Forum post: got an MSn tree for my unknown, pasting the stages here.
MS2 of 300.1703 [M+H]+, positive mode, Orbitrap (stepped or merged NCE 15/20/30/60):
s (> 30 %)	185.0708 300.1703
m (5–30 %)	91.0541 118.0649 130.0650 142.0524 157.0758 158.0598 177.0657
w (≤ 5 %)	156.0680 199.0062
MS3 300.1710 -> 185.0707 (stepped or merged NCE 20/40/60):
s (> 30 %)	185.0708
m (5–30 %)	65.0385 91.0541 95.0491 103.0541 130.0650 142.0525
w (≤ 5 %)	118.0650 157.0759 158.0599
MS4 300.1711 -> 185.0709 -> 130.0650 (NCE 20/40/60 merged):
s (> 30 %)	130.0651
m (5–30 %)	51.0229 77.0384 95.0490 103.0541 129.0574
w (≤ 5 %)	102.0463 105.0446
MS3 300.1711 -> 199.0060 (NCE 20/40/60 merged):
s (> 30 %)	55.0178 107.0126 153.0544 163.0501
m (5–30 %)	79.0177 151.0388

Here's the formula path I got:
C17H22N3O2+ -(C6H13NO)-> C11H9N2O+ -(C2HNO)-> C9H8N+
Q: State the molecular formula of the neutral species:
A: C17H21N3O2
Q: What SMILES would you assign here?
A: Cc1ccccc1-n1cc(C(=O)NCC2CCCOC2)cn1
